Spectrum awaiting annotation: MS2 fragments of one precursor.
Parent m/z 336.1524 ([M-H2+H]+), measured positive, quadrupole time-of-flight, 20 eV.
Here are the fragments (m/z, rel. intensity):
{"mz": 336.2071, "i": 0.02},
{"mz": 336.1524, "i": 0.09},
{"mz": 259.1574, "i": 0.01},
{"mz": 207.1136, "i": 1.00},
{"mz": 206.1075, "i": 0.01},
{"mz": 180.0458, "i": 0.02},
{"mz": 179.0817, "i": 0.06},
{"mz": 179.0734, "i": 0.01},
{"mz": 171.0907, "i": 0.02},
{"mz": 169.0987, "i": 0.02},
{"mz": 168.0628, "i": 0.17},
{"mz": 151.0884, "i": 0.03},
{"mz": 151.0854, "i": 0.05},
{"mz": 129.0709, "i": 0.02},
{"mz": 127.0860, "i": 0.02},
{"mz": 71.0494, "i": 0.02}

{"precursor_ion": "C17H20F2N3O2+", "formula": "C17H21F2N3O2", "smiles": "O=C1CCCC(C(=O)N2CCCN(c3cccc(F)c3F)CC2)N1"}
